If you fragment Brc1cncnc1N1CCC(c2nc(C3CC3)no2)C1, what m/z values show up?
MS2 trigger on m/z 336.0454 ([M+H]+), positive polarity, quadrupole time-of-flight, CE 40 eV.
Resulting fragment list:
pico 146.072 intens. 162
pico 158.956 intens. 85
pico 174.067 intens. 277
pico 185.967 intens. 999
pico 208.972 intens. 73
pico 225.998 intens. 418
pico 235.982 intens. 438
pico 253.993 intens. 237
Collision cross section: 170.2
